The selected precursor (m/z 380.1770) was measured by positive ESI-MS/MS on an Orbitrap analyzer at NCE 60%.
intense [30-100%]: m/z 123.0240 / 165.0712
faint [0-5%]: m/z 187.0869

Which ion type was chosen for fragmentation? [M+H]+. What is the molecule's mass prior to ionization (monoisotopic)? 379.1696. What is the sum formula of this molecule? C22H22FN3O2. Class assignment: Carbonyl compounds. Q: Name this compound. droperidol. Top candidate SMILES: O=C(CCCN1CC=C(n2c(=O)[nH]c3ccccc32)CC1)c1ccc(F)cc1.
